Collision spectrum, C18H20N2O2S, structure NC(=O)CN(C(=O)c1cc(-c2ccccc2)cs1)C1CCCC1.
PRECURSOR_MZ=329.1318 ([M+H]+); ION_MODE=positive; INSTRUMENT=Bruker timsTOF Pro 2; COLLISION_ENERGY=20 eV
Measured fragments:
strong (>30%): 187.022 [C11H7OS+] 312.104 [C18H18NO2S+]
medium (5-30%): 284.111 [C17H18NOS+] 189.019 313.111 [C18H19NO2S+]
weak (<5%): 284.103 173.041 244.045 [C13H10NO2S+]
